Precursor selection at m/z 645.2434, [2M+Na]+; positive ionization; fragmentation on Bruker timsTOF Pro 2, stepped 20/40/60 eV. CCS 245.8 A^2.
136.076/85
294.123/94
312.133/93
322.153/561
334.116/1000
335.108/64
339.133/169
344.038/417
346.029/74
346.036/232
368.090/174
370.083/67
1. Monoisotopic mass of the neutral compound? 311.1270
2. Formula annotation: C17H17N3O3
3. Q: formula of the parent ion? C34H34N6NaO6+
4. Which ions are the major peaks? 334.116 C17H17N3NaO3+, 294.123 C17H16N3O2+, 136.076 C8H10NO+
5. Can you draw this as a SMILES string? CCc1nn(Cc2cccc(C(=O)O)c2)c(=O)c(C#N)c1CC
